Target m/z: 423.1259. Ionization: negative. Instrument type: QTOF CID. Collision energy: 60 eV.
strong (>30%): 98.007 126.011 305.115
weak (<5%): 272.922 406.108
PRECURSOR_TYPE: [M+HCOO]-. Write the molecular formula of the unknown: C18H23ClN4OS. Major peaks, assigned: 126.011 C6H5ClN-, 98.007 C4H4NS-. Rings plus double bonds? 9. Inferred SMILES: Cc1cnc(C(C)(C)NC(=O)NC2CCN(c3cccc(Cl)c3)C2)s1. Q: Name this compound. 1-[1-(3-chlorophenyl)pyrrolidin-3-yl]-3-[2-(5-methyl-1,3-thiazol-2-yl)propan-2-yl]urea.
